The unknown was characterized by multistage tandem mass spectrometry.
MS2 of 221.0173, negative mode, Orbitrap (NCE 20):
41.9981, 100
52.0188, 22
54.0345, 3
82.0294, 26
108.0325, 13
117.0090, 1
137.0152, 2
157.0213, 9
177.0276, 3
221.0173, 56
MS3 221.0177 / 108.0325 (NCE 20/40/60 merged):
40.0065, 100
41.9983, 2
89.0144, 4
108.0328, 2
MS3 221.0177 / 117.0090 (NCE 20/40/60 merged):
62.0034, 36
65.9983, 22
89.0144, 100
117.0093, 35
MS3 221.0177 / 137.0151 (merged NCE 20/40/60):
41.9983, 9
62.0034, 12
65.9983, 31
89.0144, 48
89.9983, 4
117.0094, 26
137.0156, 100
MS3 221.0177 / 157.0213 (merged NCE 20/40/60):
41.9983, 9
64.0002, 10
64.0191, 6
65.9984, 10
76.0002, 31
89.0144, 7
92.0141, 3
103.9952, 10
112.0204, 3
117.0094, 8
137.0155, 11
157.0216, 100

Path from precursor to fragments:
C7H4F3N2O3-, minus C2F3O2 gives C5H4N2O-
C7H4F3N2O3-, minus CH3F3O2 gives C6HN2O-
C7H4F3N2O3-, minus CH2F2O2 gives C6H2FN2O-
C7H4F3N2O3-, minus CHFO2 gives C6H3F2N2O-
Give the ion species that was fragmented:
[M-H]-
Q: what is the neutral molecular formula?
C7H5F3N2O3
Structure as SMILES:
O=C(O)C1CC1c1nc(C(F)(F)F)no1
